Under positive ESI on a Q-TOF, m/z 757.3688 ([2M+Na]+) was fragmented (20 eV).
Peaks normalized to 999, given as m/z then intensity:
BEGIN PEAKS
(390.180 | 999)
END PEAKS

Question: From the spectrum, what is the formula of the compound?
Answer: C21H25N3O3
Question: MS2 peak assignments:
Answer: 390.180 C21H25N3NaO3+
